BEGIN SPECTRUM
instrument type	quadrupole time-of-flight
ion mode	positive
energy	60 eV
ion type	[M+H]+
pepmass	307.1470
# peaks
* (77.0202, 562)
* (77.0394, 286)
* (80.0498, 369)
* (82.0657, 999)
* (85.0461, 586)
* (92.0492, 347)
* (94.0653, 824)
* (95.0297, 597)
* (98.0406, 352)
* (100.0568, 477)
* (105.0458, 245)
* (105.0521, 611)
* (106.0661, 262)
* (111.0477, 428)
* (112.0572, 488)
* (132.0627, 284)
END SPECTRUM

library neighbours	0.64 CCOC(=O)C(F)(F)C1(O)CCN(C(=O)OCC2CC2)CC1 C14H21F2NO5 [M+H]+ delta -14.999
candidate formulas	C13H20F2N2O4 (+2.0 ppm), C17H23O3P (+4.1 ppm), C8H21ClF2N6O2 (+4.8 ppm), C10H20FN6O2P (+9.1 ppm); 35 CHNOPSFCl formulas within 10 ppm
formula	C13H20F2N2O4
rdbe	4
groups	amide, alcohol, carbamate, piperidine
smiles	CNC(=O)C(F)(F)C1(O)CCN(C(=O)OCC2CC2)CC1
